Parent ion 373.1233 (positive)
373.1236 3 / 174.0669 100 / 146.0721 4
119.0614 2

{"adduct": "[M+H]+", "formula": "C19H18ClFN4O", "groups": "amide, benzene ring, pyrazole, pyrimidine, aryl fluoride, aryl chloride", "smiles": "Cc1cc(C)n2ncc(C(=O)N(Cc3c(F)cccc3Cl)C3CC3)c2n1", "instrument": "Bruker timsTOF Pro 2", "collision_energy": "stepped 20/40/60 eV", "ccs": "180.7"}
